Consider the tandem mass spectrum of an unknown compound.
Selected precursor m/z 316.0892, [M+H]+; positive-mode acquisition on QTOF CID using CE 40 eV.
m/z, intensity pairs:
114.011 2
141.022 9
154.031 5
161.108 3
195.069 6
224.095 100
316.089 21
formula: C13H18ClN3O2S
smiles: O=S1(=O)CCCN1C1CCN(c2ccncc2Cl)CC1
